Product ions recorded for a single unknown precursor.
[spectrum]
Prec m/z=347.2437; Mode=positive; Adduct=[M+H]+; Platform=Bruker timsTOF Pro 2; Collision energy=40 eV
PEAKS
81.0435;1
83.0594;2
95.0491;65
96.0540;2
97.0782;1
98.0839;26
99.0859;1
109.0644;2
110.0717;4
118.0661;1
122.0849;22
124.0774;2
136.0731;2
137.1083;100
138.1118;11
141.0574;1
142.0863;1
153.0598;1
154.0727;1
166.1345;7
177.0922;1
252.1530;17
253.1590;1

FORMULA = C19H30N4O2
SMILES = N1(C(CNCc2c[nH]nc2C(C)(C)C)c2ccc(C)o2)CCOCC1
